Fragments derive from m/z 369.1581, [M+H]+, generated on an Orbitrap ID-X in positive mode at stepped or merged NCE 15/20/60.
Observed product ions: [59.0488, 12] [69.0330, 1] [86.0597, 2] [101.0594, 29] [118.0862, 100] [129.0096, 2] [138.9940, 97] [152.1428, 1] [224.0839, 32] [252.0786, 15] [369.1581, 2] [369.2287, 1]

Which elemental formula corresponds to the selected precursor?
C18H26ClN2O4+
Assign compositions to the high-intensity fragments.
252.0786 C13H15ClNO2+; 224.0839 C12H15ClNO+; 138.9940 C7H4ClO+; 118.0862 C5H12NO2+; 101.0594 C5H9O2+
Deduce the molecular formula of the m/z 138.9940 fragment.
C7H4ClO+
Loss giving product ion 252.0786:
C5H11NO2
Candidate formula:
C18H25ClN2O4
Unsaturation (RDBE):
7
Output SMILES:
COC(=O)CCCNC(=O)C(CC(C)C)NC(=O)c1ccc(Cl)cc1
